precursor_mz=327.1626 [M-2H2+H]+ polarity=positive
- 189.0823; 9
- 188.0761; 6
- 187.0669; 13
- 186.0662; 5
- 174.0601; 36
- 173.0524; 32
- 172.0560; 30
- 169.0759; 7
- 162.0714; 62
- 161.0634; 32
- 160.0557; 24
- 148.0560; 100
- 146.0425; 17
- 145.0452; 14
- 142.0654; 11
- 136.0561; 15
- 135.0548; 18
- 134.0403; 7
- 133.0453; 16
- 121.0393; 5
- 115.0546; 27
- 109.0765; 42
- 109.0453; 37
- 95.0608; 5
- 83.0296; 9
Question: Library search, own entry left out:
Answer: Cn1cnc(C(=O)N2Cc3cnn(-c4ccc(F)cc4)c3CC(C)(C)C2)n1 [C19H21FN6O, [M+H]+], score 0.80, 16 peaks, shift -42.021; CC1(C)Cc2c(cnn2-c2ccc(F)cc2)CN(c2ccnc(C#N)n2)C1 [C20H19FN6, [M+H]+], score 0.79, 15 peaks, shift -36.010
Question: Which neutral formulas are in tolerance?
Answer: C15H24F2N4O2 (-0.3 ppm), C16H28FN2O2P (-1.9 ppm), C18H23FN4O (+3.1 ppm), C10H27FN6O3S (+5.1 ppm), C17H31ClN2S (-9.2 ppm); 28 CHNOPSFCl formulas within 10 ppm
Question: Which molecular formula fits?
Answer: C18H23FN4O
Question: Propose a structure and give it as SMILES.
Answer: Cc1cc(F)ccc1N1CCCC(Nc2cn(C)nc2CC)C1=O
Question: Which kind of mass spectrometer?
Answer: Bruker timsTOF Pro 2
Question: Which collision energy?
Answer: 60 eV
Question: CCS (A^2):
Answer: 179.0
